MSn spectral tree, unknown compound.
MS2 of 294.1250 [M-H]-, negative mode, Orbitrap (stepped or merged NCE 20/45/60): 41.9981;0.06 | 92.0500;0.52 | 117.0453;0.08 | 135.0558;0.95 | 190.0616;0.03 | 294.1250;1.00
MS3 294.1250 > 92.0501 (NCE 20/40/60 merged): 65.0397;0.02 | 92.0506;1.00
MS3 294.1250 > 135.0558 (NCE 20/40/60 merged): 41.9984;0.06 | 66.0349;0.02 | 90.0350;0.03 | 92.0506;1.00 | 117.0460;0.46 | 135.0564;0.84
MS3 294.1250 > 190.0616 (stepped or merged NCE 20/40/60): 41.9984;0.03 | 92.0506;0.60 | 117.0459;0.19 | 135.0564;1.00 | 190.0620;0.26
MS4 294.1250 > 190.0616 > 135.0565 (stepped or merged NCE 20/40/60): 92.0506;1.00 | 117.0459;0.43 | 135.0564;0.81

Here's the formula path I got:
C17H16N3O2- -(C11H10N2O2)-> C6H6N-
C17H16N3O2- -(C10H9NO)-> C7H7N2O-
C17H16N3O2- -(C8H8)-> C9H8N3O2- -(C2HNO)-> C7H7N2O-
formula	C17H17N3O2
smiles	NC(=O)c1ccc(NC(=O)C2Cc3ccccc3CN2)cc1
